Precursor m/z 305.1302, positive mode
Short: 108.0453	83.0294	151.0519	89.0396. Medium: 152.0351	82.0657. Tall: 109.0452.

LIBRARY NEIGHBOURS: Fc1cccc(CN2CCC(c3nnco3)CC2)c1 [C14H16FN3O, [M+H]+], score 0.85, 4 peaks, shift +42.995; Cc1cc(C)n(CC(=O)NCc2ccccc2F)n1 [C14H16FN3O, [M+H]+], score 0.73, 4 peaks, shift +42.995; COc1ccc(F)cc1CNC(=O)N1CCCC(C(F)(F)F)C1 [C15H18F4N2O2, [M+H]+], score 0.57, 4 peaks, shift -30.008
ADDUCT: [M+H]+
FORMULA: C16H17FN2O3
FRAGMENTS: 152.0351 C7H6NO3+, 109.0452 C7H6F+, 82.0657 C5H8N+
SMILES: Cn1cc(C(N)=O)cc1C(=O)OCCCc1ccc(F)cc1
INSTRUMENT: Bruker timsTOF Pro 2
COLLISION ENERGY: 40 eV
CCS: 165.1
